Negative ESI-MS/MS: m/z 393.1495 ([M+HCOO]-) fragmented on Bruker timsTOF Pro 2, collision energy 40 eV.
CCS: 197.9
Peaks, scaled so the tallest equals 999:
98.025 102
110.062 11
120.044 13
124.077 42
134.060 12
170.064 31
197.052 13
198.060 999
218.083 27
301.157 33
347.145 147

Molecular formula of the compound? C18H24N2O3S
Q: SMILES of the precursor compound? COc1ccc(CN2CC(C(=O)NC3CCSCC3)CC2=O)cc1
